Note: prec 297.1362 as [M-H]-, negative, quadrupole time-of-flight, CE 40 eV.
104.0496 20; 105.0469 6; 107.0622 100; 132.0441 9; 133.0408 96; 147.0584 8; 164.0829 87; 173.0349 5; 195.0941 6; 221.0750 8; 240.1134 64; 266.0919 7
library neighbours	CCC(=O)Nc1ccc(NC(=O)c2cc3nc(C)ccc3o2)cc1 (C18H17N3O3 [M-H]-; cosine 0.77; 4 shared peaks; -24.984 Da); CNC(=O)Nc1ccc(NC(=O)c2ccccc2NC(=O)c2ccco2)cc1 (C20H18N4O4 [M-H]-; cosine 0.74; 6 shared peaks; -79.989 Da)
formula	C16H18N4O2
fragments	266.0919 C15H12N3O2-; 240.1134 C14H14N3O-; 164.0829 C8H10N3O-; 147.0584 C8H7N2O-; 133.0408 C7H5N2O-; 132.0441 C8H6NO-; 107.0622 C6H7N2-; 104.0496 C7H6N-
rdbe	10
smiles	CNC(=O)Nc1ccc(NC(=O)CCc2cccnc2)cc1
